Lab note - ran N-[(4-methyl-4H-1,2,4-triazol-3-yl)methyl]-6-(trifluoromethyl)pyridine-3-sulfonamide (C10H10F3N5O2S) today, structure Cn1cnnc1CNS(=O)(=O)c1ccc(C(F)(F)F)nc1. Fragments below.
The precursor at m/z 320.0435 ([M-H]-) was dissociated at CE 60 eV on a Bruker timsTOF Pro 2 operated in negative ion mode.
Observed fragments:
  146.022|100 C6H3F3N-
  68.996|8 CF3-
  162.018|5
  76.019|4 C5H2N-
  142.011|4
  145.016|3
  74.004|2 C5N-
Collision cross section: 163.5
